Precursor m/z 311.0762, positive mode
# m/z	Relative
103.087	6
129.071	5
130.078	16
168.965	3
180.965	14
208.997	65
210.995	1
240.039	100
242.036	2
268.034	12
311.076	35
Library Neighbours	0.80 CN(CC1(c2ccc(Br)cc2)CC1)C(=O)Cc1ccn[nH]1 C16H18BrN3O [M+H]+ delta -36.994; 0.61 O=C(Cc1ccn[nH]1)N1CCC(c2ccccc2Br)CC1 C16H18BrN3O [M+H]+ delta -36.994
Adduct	[M+H]+
Neutral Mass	310.0681
Formula	C14H19BrN2O
Rdbe	6
Smiles	CC(N)C(=O)N(C)CC1(c2ccc(Br)cc2)CC1
Instrument	Bruker timsTOF Pro 2
Collision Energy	20 eV
Ccs	161.4
